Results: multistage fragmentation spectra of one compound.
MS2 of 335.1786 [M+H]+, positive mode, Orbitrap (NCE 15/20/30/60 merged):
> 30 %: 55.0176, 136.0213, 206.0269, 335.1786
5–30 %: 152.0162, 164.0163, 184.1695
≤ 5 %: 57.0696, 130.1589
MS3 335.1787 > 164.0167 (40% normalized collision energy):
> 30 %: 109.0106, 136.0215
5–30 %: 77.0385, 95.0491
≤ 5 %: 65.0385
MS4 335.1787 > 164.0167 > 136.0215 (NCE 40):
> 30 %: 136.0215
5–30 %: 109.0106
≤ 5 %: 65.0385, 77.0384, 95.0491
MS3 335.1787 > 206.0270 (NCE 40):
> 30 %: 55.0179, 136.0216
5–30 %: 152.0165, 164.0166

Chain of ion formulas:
C18H27N2O2S+ -(C10H21NO)-> C8H6NOS+ -(CO)-> C7H6NS+
C18H27N2O2S+ -(C8H19N)-> C10H8NO2S+
Formula	C18H26N2O2S
Smiles	n1(CCC(=O)N(CCCC)CCCC)c(=O)sc2ccccc21
